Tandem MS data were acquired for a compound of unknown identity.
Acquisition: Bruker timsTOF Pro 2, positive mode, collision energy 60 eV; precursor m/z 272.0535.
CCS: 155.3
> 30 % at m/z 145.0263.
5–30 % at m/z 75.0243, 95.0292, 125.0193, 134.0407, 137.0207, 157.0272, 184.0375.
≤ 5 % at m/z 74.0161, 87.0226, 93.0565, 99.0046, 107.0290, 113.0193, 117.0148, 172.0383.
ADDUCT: [M+H]+
NEUTRAL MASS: 271.0456
FRAGMENTS: 184.0375 C9H5F3N+; 145.0263 C7H4F3+; 125.0193 C7H3F2+; 107.0290 C7H4F+
FORMULA: C12H8F3NO3
GROUPS: carboxylic acid; benzene ring; trifluoromethyl
SMILES: c1(C(=O)O)c(-c2ccc(C(F)(F)F)cc2)noc1C
NAME: 5-methyl-3-[4-(trifluoromethyl)phenyl]-1,2-oxazole-4-carboxylic acid
